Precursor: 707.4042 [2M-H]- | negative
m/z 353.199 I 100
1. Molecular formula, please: C20H26N4O2
2. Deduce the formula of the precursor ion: C40H51N8O4-
3. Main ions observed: 353.199 C20H25N4O2-
4. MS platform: Bruker timsTOF Pro 2
5. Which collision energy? 20 eV
6. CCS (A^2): 257.0
